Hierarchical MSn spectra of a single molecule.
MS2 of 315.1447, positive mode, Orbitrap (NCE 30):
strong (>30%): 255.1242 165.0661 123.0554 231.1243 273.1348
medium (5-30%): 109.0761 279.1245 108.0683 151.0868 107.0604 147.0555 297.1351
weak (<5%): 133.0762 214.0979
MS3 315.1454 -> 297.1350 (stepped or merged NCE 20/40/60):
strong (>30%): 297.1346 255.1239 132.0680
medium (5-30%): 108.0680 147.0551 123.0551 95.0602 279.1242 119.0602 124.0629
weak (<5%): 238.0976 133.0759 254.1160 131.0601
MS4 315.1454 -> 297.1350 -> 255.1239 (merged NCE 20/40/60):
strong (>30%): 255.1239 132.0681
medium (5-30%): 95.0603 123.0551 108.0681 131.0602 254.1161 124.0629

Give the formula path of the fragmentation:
C16H19N4O3+ -(H2O)-> C16H17N4O2+ -(C2H2O)-> C14H15N4O+
How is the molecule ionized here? [M+H]+
Elemental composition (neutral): C16H18N4O3
Inferred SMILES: O=C(C)Nc1ccc(Oc2ccc(NC(C)=O)c(N)c2)cc1N
